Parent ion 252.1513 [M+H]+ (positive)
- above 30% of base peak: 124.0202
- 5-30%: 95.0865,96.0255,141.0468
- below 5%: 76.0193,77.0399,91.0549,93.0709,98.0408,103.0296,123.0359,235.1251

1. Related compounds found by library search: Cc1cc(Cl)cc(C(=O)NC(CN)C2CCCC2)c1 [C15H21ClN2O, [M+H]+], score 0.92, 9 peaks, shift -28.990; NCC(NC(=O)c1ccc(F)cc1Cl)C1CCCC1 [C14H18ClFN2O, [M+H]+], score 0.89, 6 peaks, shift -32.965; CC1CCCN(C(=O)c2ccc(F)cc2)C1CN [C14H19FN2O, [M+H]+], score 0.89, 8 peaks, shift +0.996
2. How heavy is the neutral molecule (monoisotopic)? 251.1434
3. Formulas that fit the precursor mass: C15H22ClN (-0.2 ppm), C10H19F2N3O2 (-2.0 ppm), C13H18FN3O (+2.5 ppm), C8H21N5O2S (+9.7 ppm); 9 CHNOPSFCl formulas within 10 ppm
4. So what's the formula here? C13H18FN3O
5. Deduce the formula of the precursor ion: C13H19FN3O+
6. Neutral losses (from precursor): H3N (ammonia) to 235.1251
7. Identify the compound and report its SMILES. C1CCC(C(CN)NC(=O)c2ccncc2F)C1
8. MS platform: Bruker timsTOF Pro 2
9. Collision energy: 40 eV
10. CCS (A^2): 161.7
